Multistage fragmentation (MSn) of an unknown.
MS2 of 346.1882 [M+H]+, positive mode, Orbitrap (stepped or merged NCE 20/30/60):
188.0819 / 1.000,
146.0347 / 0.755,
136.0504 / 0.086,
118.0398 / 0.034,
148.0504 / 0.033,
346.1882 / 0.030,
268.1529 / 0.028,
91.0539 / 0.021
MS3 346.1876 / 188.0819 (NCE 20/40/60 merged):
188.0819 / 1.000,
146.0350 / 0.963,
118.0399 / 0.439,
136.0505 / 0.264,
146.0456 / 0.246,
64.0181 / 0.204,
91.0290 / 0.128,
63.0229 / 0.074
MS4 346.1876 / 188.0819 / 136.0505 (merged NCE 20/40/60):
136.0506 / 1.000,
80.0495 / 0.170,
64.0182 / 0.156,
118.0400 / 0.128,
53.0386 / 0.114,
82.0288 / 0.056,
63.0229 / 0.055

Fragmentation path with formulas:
C17H24N5O3+, minus C7H14N2O2 gives C10H10N3O+, minus C4H4 gives C6H6N3O+
1. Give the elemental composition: C17H23N5O3
2. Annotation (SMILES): COCC(=O)N1CCN(C(=O)c2cnc3c(cnn3C(C)C)c2)CC1
